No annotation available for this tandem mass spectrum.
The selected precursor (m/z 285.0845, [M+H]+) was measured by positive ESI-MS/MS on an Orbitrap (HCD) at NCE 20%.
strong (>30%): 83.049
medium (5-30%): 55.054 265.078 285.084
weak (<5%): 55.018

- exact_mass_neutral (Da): 284.0773
- The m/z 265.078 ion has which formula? C13H11F2N2O2+
- What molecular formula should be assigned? C13H11F3N2O2
- rdbe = 8
- Which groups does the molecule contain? benzene ring, trifluoromethyl
- Molecular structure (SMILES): CC1CC1c1nc(-c2ccccc2OC(F)(F)F)no1
- So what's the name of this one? 5-(2-methylcyclopropyl)-3-[2-(trifluoromethoxy)phenyl]-1,2,4-oxadiazole
